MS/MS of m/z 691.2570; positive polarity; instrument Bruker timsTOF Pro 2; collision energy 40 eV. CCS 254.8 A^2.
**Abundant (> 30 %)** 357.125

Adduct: [2M+Na]+
Formula: C17H22N2O3S
